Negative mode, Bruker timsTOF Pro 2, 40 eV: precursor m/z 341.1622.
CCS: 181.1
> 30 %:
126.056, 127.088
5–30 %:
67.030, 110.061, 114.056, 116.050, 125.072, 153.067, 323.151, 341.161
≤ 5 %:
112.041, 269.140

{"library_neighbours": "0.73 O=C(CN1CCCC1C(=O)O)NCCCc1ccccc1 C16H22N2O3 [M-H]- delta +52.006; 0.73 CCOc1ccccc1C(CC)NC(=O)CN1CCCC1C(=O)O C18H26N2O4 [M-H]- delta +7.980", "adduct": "[M-H]-", "neutral_mass": "342.1692", "formula": "C18H22N4O3", "smiles": "O=C(CN1CCCC1C(=O)O)NCc1ccccc1Cn1cccn1"}
